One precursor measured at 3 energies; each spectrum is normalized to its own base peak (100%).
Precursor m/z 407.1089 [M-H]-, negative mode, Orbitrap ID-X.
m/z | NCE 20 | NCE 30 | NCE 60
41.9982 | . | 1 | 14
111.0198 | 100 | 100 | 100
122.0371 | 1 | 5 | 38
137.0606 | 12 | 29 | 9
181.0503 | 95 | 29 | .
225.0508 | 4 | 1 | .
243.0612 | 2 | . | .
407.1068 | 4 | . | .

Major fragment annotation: 181.0503 C9H9O4-; 137.0606 C8H9O2-; 122.0371 C7H6O2-; 111.0198 C4H3N2O2-; 41.9982 CNO-. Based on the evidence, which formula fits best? C18H20N2O9. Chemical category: Nucleosides, nucleotides, and analogues > Pyrimidine nucleosides. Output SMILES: C1(n2ccc(=O)[nH]c2=O)OC(CO)C(O)C1OC(=O)c1c(C)cc(O)cc1OC. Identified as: Kipukasin H.
